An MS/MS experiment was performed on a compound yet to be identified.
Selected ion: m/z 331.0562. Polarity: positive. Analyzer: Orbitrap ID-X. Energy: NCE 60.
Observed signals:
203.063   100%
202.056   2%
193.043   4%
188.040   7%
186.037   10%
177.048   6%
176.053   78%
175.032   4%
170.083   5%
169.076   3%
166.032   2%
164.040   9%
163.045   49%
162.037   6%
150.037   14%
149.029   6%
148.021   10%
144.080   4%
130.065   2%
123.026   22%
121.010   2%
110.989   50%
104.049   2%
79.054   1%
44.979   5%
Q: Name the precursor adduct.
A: [M+H]+
Q: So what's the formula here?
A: C16H14N2O2S2
Q: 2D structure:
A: Cc1cccc2sc(N3CC(OC(=O)c4ccsc4)C3)nc12
